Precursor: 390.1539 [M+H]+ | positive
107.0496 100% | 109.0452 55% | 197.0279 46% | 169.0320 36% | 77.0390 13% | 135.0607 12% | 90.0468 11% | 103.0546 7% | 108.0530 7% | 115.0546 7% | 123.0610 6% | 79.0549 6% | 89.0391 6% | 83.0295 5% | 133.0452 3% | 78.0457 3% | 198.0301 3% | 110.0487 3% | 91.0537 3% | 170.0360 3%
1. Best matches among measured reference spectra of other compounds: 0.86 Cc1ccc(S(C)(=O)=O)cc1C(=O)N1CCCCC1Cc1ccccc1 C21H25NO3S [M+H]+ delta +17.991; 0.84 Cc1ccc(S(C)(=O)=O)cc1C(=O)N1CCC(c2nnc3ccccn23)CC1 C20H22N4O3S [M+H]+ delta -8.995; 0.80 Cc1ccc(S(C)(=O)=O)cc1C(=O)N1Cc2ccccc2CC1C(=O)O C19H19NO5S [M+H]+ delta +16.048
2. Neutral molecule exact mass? 389.1461
3. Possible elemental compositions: C21H24FNO3S (+1.4 ppm), C12H23F3N5O4P (+6.8 ppm), C11H19F4N7O4 (+8.1 ppm); 101 CHNOPSFCl formulas within 10 ppm
4. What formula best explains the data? C21H24FNO3S
5. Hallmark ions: 109.0452 = fluorobenzyl; 77.0390 = phenyl
6. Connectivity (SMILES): Cc1ccc(S(C)(=O)=O)cc1C(=O)N1CCCC1(C)Cc1ccccc1F
7. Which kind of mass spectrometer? Bruker timsTOF Pro 2
8. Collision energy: 60 eV
9. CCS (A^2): 187.9
